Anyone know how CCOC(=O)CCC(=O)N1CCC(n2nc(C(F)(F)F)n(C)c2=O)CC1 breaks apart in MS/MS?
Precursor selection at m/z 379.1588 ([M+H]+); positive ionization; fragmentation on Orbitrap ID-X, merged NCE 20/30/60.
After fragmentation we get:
- strong: 333.1165 [C13H16F3N4O3+]
- medium: 206.0535 [C7H7F3N3O+]; 101.0232 [C4H5O3+]; 67.0540 [C5H7+]; 168.0379 [C4H5F3N3O+]; 84.0806 [C5H10N+]; 251.1111 [C9H14F3N4O+]; 55.0177 [C3H3O+]; 129.0544 [C6H9O3+]; 73.0282 [C3H5O2+]; 234.0848 [C9H11F3N3O+]; 379.1583 [C15H22F3N4O4+]; 166.0862 [C9H12NO2+]; 82.0649 [C5H8N+]; 100.0391 [C4H6NO2+]
- weak: 305.1218 [C12H16F3N4O2+]; 84.0442 [C4H6NO+]; 138.0912 [C8H12NO+]; 277.0907 [C10H12F3N4O2+]; 56.0493 [C3H6N+]
